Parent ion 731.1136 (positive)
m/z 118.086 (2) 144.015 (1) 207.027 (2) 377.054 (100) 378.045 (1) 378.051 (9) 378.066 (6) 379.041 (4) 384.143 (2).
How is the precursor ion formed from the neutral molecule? [2M+Na]+
MONOISOTOPIC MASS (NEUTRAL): 354.0638
Molecular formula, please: C19H12F2N2OS
Report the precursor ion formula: C38H24F4N4NaO2S2+
Which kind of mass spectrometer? Bruker timsTOF Pro 2
Collision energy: 60 eV
Collision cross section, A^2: 258.9
